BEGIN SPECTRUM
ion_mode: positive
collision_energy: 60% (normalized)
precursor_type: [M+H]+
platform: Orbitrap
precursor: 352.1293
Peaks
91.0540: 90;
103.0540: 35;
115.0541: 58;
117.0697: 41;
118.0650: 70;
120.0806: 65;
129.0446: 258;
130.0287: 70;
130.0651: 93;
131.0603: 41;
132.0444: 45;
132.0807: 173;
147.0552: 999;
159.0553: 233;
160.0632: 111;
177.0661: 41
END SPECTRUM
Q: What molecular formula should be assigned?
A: C19H17N3O4
Q: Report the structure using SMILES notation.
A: O=C(Cn1cnc2ccccc2c1=O)NC(Cc1ccccc1)C(=O)O
